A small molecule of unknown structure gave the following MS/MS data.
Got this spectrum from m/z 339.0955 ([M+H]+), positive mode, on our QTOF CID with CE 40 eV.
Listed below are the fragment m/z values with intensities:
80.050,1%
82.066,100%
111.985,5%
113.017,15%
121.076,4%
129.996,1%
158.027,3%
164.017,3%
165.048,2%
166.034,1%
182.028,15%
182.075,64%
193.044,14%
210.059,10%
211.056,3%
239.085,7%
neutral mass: 338.0871
formula: C14H18N4O2S2
rdbe: 8
groups: ester, tertiary amine, pyrrolidine, thiazole
smiles: CCOC(=O)c1csc(C2CCCN2Cc2nnc(C)s2)n1
